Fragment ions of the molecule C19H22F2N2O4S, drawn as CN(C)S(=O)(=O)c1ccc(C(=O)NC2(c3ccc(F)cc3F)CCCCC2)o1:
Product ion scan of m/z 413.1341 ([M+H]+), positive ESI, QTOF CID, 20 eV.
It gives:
Peak m/z	Intensity	ion
195.099	1.00	C12H13F2+
219.044	0.84
127.036	0.19	C7H5F2+
368.150	0.03
Collision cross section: 203.3
